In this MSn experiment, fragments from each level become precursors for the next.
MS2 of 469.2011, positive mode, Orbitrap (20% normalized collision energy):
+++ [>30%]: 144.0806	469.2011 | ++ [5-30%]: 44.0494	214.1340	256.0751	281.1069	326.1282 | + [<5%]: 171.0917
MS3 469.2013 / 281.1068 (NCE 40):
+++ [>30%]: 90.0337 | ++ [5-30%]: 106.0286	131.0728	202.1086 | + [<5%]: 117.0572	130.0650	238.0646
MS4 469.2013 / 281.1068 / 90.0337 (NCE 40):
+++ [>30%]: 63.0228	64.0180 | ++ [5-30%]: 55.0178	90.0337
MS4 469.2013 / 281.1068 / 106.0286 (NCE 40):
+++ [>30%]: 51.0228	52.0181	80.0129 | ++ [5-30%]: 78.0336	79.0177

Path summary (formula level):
C23H29N6O3S+, minus C11H12N2O gives C12H17N4O2S+
1. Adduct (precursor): [M+H]+
2. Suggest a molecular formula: C23H28N6O3S
3. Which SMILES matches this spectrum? CCC(C)n1nnc2cc(S(=O)(=O)N(C)CC(=O)NCCc3c[nH]c4ccccc34)ccc21
